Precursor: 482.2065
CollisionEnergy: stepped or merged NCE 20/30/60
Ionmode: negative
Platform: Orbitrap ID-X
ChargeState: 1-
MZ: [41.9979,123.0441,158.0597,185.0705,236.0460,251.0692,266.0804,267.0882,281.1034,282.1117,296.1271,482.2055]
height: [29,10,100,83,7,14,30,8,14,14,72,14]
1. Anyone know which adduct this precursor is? [M-H]-
2. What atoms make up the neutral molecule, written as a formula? C29H29N3O4
3. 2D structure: c1(OC)cc(C2C(C(=O)NCCc3c[nH]c4ccccc34)c3ccccc3C(=O)N2C)ccc1OC
